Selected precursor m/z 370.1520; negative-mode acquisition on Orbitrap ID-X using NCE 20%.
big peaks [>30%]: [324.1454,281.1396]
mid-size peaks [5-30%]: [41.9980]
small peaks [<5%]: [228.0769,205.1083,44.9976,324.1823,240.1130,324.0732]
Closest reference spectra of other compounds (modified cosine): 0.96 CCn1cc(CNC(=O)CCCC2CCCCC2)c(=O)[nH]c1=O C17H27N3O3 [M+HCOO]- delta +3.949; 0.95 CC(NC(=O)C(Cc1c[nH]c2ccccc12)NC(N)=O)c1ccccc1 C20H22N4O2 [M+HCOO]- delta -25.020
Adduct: [M+HCOO]-
Which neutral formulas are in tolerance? C17H19N5O2 (-0.2 ppm), C9H23N7O4S (+1.8 ppm), C12H22F3N5S (-3.1 ppm), C14H20FN5O3 (-3.8 ppm), C12H19F4N5O (+3.8 ppm); 15 CHNOPSFCl formulas within 5 ppm
Empirical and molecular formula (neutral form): C17H19N5O2
Structure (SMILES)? CC1=C(C(=O)Nc2ccccc2)C(c2cn(C)nc2C)NC(=O)N1
